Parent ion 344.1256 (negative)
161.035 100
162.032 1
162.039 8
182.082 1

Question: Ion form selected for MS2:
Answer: [M-H]-
Question: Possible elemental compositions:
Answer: C13H15F4N7 (+1.1 ppm), C17H19N3O5 (+1.2 ppm), C11H28N3O3PS2 (+5.5 ppm); 66 CHNOPSFCl formulas within 10 ppm
Question: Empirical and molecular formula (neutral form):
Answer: C17H19N3O5
Question: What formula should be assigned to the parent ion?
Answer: C17H18N3O5-
Question: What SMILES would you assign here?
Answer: O=C(O)CC1CCCN1C(=O)CCn1c(=O)[nH]c(=O)c2ccccc21
Question: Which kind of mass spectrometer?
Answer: Bruker timsTOF Pro 2
Question: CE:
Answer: 40 eV
Question: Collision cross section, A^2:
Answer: 187.7
